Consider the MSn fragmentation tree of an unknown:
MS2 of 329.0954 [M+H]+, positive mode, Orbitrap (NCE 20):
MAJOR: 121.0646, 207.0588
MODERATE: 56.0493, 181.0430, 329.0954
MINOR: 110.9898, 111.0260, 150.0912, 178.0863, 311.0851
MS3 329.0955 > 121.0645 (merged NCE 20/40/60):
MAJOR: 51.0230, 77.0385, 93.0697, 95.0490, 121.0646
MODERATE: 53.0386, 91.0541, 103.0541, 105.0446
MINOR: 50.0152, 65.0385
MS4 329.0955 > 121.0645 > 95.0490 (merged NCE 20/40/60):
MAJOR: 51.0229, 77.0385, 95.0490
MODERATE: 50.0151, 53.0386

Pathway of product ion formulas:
C17H17N2O3S+ -(C9H8N2O2S)-> C8H9O+ -(C2H2)-> C6H7O+
Write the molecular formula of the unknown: C17H16N2O3S
Tentative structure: CC(Oc1ccccc1)C(=O)NCc1cc(-c2cccs2)on1
